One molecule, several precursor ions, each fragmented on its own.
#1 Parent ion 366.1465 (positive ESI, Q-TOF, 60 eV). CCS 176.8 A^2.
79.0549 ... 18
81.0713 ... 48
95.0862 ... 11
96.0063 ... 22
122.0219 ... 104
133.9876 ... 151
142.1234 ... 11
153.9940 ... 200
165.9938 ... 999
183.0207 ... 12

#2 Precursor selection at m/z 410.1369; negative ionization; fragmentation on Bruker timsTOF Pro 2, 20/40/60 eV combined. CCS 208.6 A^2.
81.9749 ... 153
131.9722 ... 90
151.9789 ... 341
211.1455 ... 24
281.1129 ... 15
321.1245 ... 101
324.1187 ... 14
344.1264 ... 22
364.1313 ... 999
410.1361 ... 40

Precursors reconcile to 365.1392 from 366.1465 as [M+H]+, 365.1387 from 410.1369 as [M+HCOO]-.
What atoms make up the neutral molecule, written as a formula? C15H22F3N3O2S. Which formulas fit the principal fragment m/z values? from the [M+HCOO]- precursor, 364.1313 C15H21F3N3O2S-, 321.1245 C14H20F3N2OS-, 151.9789 C4HF3NS-, 131.9722 C4F2NS-, 81.9749 C3NS-. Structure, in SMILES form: CC(C)C1OCCCC1CNC(=O)NCc1nc(C(F)(F)F)cs1.
